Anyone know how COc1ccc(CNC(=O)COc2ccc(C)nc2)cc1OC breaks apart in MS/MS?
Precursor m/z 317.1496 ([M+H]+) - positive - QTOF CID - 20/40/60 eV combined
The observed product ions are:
abundant (over 30%): 110.0608, 151.0762, 317.1503 | less abundant (5 to 30%): 107.0498 | low abundance (up to 5%): 82.0653, 91.0546, 122.0607, 135.0449, 136.0519, 150.0558
CCS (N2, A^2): 164.5
